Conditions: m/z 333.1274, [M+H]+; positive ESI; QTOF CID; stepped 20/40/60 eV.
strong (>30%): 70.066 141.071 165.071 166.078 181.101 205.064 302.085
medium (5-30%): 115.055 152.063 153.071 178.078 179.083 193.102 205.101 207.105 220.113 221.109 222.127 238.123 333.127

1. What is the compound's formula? C17H20N2O3S
2. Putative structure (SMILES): CNS(=O)(=O)CC(=O)N1CCCC1c1cccc2ccccc12
